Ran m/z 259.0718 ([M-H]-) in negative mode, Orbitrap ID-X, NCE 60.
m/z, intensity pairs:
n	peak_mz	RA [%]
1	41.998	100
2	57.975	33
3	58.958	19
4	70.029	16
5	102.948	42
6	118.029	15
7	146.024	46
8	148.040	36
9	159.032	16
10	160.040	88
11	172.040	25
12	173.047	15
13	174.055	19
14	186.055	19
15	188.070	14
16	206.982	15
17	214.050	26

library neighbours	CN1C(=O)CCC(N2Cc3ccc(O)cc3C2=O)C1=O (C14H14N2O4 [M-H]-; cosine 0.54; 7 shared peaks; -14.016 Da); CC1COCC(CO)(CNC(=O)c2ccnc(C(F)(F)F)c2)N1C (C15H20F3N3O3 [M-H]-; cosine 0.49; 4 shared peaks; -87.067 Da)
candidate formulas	C9H16F3O3P (+0.6 ppm), C13H12N2O4 (-2.4 ppm), C13H15ClF2O (+4.3 ppm); 10 CHNOPSFCl formulas within 5 ppm
formula	C13H12N2O4
smiles	O=C1CCC(N2Cc3ccc(O)cc3C2=O)C(=O)N1
